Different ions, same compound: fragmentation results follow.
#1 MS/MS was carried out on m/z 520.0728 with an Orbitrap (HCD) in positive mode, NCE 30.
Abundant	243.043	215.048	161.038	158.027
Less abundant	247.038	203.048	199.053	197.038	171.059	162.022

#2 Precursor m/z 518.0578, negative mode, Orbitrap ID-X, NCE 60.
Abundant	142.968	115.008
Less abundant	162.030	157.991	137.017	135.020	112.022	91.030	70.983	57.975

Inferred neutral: 519.0655 from 520.0728 as [M+H]+, 519.0651 from 518.0578 as [M-H]-
Formula: C16H21N7O7S3. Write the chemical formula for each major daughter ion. from the [M+H]+ precursor, 247.038 C8H11N2O5S+; 243.043 C9H11N2O4S+; 215.048 C8H11N2O3S+; 161.038 C5H9N2O2S+; 158.027 C6H8NO2S+. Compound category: Beta lactams. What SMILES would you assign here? COC1(NC(=O)CSCC(N)C(=O)O)C(=O)N2C(C(=O)O)=C(CSc3nnnn3C)CSC21. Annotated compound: Cefminox.
